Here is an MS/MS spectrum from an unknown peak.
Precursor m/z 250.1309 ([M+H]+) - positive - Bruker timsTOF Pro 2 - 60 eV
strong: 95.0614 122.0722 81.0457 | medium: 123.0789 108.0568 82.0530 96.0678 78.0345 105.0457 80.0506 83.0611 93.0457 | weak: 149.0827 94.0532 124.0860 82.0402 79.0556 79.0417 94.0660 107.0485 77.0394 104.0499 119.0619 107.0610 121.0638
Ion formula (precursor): C11H16N5O2+. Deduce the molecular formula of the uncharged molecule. C11H15N5O2. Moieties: amide, aniline nitrogen, pyrimidine. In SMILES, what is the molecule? CNc1nc(C)cc(C(=O)NC2(C(N)=O)CC2)n1.
